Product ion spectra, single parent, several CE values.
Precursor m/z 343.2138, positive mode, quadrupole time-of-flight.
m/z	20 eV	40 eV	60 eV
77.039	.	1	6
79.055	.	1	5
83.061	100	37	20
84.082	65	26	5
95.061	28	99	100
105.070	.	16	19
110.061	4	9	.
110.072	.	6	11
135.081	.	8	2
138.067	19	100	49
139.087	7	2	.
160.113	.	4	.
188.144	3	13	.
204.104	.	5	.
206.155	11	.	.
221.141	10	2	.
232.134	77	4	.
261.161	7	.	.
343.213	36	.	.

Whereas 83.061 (C4H7N2+) is the most intense fragment under gentle conditions, 95.061 (C5H7N2+) prevails under harsh ones.
ADDUCT: [M+H]+
FRAGMENTS: 232.134 C14H18NO2+; 221.141 C11H17N4O+; 206.155 C13H20NO+; 188.144 C13H18N+; 138.067 C6H8N3O+; 110.072 C5H8N3+; 105.070 C8H9+; 95.061 C5H7N2+
FORMULA: C19H26N4O2
SMILES: Cc1cccc(C)c1OC1CCN(C(=O)NCc2cnn(C)c2)CC1
NAME: 4-(2,6-dimethylphenoxy)-N-[(1-methyl-1H-pyrazol-4-yl)methyl]piperidine-1-carboxamide
